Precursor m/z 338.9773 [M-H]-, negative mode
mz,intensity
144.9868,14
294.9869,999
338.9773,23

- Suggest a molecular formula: C14H10Cl2N2O2S
- Write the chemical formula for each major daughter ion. 294.9869 C13H9Cl2N2S-
- Assigned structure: Cc1nn(Cc2ccc(Cl)cc2Cl)c2sc(C(=O)O)cc12
- Which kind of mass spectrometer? Orbitrap ID-X
- Collision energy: NCE 20
